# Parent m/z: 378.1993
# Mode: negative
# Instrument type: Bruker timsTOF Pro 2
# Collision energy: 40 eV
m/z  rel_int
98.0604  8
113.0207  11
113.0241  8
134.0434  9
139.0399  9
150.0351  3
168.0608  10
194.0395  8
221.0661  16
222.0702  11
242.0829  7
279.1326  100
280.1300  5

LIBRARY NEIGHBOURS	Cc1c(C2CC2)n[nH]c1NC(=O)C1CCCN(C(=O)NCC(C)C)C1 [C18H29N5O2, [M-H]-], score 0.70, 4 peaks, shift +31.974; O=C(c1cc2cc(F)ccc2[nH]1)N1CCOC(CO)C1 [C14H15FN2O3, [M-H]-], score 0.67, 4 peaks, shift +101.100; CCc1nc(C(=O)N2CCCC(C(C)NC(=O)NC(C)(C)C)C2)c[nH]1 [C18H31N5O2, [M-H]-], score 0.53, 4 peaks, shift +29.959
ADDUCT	[M-H]-
FORMULA	C20H27F2N3O2
PRECURSOR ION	C20H26F2N3O2-
FRAGMENTS	279.1326 C15H17F2N2O-; 221.0661 C12H9F2NO-; 113.0207 C6H3F2-; 98.0604 C5H8NO-
SMILES	CC(C)CNC(=O)N1CCCC(C(=O)N2CCc3c(F)cc(F)cc3C2)C1
